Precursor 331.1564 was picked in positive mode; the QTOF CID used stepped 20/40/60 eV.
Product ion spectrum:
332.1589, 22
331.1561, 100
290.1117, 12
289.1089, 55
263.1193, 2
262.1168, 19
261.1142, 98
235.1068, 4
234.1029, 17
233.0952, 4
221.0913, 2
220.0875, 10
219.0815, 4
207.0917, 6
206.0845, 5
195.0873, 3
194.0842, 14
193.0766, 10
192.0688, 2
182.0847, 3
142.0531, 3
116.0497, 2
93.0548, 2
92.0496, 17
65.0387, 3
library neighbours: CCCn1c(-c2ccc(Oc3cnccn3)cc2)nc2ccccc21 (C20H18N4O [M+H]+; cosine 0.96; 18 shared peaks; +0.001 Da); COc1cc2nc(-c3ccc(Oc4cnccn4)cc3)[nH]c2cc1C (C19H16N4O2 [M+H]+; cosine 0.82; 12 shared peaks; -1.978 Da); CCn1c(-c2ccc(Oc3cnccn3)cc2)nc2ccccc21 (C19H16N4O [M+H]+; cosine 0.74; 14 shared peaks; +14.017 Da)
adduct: [M+H]+
candidate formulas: C18H23N2O2P (-1.8 ppm), C14H28F2O2S2 (-2.3 ppm), C20H18N4O (+3.2 ppm), C13H15FN10 (+7.9 ppm), C9H20F2N6O5 (+8.5 ppm); 48 CHNOPSFCl formulas within 10 ppm
formula: C20H18N4O
precursor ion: C20H19N4O+
neutral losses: C3H6 (propene) to 289.1089
smiles: CC(C)n1c(-c2ccc(Oc3cnccn3)cc2)nc2ccccc21
